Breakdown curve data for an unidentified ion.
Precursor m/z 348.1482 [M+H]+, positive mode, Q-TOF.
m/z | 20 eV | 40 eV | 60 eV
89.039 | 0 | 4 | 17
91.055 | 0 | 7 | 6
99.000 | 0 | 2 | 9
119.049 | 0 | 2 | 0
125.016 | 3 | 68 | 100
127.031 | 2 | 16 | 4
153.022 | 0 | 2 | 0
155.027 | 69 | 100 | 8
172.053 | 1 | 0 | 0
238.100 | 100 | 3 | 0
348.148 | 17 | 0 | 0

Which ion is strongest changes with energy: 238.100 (C13H17ClNO+) at the low end, 125.016 (C7H6Cl+) at the high end.
Question: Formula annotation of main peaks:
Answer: 238.100 C13H17ClNO+; 155.027 C8H8ClO+; 127.031 C7H8Cl+; 125.016 C7H6Cl+; 89.039 C7H5+
Question: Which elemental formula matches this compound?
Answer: C18H22ClN3O2
Question: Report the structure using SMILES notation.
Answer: COc1cccc(Cl)c1CNC1(c2noc(C3CC3)n2)CCCC1
